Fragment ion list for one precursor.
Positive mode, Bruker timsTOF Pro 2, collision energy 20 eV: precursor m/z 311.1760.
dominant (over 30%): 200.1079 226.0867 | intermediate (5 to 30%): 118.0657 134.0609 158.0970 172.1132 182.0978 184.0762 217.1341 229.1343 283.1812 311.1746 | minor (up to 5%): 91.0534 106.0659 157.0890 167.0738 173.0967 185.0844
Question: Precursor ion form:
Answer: [M+H-H2O]+
Question: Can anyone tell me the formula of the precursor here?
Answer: C19H23N2O2+
Question: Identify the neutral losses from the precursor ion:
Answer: CO (carbon monoxide) to 283.1812
Question: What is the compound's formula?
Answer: C19H24N2O3
Question: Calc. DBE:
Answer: 9
Question: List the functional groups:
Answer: amide, alcohol, aniline nitrogen, benzene ring, furan
Question: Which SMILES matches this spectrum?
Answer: Cc1cc(C(=O)NC2CCCC2)ccc1NCc1ccc(CO)o1
